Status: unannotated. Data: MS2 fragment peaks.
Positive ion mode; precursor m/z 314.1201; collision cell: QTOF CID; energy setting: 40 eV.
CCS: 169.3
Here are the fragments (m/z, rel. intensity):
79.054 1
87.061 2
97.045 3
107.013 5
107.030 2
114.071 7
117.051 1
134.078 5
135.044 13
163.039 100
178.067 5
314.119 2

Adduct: [M+H]+
Formula: C15H17F2NO4
Smiles: O=C(c1ccc2c(c1)OCCO2)N1CCC(O)(C(F)F)CC1
